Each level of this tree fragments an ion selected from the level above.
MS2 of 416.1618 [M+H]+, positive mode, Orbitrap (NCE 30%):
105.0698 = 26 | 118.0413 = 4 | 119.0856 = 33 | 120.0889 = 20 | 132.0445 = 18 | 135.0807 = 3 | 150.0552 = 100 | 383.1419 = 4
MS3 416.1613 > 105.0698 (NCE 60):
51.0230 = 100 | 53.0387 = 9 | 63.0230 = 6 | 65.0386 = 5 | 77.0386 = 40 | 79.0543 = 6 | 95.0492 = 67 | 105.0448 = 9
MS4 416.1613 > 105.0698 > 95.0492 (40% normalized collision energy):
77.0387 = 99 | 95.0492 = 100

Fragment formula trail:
C24H22N3O4+ -(C16H13N3O4)-> C8H9+
Q: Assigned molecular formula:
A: C24H21N3O4
Q: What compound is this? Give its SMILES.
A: C(=O)(NO)c1ccc(Cn2c(=O)n(CCc3ccccc3)c(=O)c3ccccc32)cc1
